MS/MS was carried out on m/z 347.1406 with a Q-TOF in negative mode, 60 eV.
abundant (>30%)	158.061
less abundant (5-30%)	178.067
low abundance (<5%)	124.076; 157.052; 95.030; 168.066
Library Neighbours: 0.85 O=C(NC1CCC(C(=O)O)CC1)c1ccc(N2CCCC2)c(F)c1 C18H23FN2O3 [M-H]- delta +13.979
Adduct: [M-H]-
Neutral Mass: 348.1485
Formula: C18H21FN2O4
Fragments: 158.061 C10H8NO-, 124.076 C7H10NO-
Smiles: O=C(NC1CCC(C(=O)O)CC1)c1cc(N2CCCC2=O)ccc1F
